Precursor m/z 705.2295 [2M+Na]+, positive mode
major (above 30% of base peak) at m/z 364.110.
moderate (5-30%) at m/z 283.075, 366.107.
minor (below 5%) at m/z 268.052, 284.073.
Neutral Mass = 341.1198
Formula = C18H19N3O2S
Precursor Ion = C36H38N6NaO4S2+
Groups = amide, tertiary amine, benzene ring, furan, thiazole
Smiles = c1(-c2ccccc2)sc(NC(=O)CN(C)Cc2ccco2)nc1C
Name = 2-{[(furan-2-yl)methyl](methyl)amino}-N-(4-methyl-5-phenyl-1,3-thiazol-2-yl)acetamide
Instrument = Bruker timsTOF Pro 2
Collision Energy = 40 eV
Ccs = 275.7
